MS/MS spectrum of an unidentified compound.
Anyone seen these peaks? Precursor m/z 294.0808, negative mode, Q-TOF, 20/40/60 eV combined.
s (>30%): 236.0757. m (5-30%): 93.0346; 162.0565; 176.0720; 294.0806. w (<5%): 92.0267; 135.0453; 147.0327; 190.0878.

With [M-H]- as the ion type, we get M = 294.0808 + 1.0073 = 295.0881.
Note: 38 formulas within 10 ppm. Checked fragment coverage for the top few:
C12H11F2N5O2 0.0 ppm, 100%
C14H17NO4S +0.8 ppm, 100%
C9H12F3N5O3 -3.9 ppm, 100%
No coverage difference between C14H17NO4S and C12H11F2N5O2 was observed; formula = C14H17NO4S (+0.8 ppm, RDBE 7).
Going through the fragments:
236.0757 C12H14NO2S-, loss of C2H2O2
176.0720 C10H10NO2-, loss of C4H6O2S
162.0565 C9H8NO2-, loss of C5H8O2S
93.0346 C6H5O-, loss of C8H11NO3S
The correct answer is 2-[3-(2-methylthiomorpholine-4-carbonyl)phenoxy]acetic acid, C14H17NO4S, SMILES CC1CN(C(=O)c2cccc(OCC(=O)O)c2)CCS1.
